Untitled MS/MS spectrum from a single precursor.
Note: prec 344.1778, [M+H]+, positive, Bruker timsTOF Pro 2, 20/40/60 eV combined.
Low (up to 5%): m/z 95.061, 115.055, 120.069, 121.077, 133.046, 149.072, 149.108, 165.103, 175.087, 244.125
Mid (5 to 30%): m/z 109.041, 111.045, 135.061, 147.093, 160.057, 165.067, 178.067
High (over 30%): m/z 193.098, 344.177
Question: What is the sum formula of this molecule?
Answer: C19H22FN3O2
Question: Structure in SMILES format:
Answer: Cn1ccnc1C1OCCCC1C(=O)N1CCc2c(F)cccc2C1
